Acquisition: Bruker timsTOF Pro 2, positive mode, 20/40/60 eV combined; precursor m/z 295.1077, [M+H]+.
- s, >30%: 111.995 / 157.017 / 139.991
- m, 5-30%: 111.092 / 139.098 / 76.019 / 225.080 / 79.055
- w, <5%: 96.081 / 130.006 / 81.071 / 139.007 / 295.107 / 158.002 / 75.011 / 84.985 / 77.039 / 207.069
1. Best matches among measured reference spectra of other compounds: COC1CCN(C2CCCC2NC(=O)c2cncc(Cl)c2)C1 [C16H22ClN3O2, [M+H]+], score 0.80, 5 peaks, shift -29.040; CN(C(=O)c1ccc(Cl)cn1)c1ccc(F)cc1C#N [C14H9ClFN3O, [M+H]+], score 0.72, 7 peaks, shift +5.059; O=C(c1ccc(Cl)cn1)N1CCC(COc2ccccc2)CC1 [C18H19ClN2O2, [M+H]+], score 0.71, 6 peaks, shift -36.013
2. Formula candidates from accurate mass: C14H18ClF3O (+2.0 ppm), C12H15ClN6O (+2.8 ppm), C15H19O4P (-5.7 ppm); 40 CHNOPSFCl formulas within 10 ppm
3. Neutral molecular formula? C12H15ClN6O
4. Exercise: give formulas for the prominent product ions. 225.080 C11H14ClN2O+; 157.017 C6H6ClN2O+; 139.991 C6H3ClNO+; 139.098 C6H11N4+; 111.995 C5H3ClN+; 96.081 C6H10N+; 76.019 C5H2N+
5. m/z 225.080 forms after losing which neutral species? CH2N4
6. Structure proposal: CCC(CC)(NC(=O)c1ccc(Cl)cn1)c1nnn[nH]1
